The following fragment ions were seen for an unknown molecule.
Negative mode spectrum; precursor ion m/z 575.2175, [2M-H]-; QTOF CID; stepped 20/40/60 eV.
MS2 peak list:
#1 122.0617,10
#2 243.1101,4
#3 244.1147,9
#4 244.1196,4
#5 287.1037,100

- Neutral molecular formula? C15H16N2O4
- Write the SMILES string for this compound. Cc1ccc2oc(C(=O)N3CCCCC3C(=O)O)cc2n1
